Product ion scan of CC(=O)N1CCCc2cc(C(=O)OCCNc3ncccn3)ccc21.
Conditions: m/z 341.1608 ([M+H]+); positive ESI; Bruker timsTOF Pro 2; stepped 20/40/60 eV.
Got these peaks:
strong (>30%): 122.072 160.076 202.087
medium (5-30%): 117.058 132.081
weak (<5%): 80.050 95.060 104.050 127.055 341.159
Collision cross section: 186.1
